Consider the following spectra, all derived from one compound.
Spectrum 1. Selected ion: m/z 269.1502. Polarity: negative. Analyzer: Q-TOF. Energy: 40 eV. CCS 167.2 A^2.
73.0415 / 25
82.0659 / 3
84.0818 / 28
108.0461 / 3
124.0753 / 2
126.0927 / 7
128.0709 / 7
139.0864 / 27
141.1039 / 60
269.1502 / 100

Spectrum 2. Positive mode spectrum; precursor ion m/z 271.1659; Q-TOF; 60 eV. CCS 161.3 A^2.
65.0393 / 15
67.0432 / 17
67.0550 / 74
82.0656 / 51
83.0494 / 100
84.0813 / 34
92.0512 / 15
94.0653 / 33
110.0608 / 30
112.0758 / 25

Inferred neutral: 270.1575 from 269.1502 as [M-H]-, 270.1586 from 271.1659 as [M+H]+
{"formula": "C13H22N2O4", "fragments": "from the [M-H]- precursor, 141.1039 C7H13N2O-, 139.0864 C7H11N2O-, 128.0709 C6H10NO2-, 84.0818 C5H10N-, 73.0415 C2H5N2O-", "smiles": "CN(C(=O)N1CCC(C(=O)O)CC1)C1CCOCC1"}
